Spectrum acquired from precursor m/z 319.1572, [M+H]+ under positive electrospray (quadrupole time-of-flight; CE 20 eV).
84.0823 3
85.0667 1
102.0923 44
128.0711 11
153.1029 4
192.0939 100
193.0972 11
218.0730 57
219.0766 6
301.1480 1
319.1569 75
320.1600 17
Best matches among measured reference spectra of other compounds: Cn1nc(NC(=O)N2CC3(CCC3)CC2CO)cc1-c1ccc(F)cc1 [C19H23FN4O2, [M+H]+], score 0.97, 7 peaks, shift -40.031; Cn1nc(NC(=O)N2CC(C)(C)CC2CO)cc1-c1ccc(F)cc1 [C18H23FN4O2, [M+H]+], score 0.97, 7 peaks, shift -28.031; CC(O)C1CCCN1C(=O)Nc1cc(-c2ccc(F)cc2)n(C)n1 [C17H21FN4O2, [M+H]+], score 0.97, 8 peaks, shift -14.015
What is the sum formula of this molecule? C16H19FN4O2
Formula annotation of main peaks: 218.0730 C11H9FN3O+; 192.0939 C10H11FN3+; 102.0923 C5H12NO+
SMILES: OCC1CCCN1C(=O)Nc1cc(-c2ccc(F)cc2)n(C)n1
Identified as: N-[5-(4-fluorophenyl)-1-methyl-1H-pyrazol-3-yl]-2-(hydroxymethyl)pyrrolidine-1-carboxamide
